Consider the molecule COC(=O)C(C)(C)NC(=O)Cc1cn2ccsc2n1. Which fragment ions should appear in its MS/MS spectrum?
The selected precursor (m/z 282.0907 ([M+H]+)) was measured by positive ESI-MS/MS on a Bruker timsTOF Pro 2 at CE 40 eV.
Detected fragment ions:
strong (>30%): 137.0172
medium (5-30%): 165.0125 111.0016
weak (<5%): 164.0283
Collision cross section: 163.5
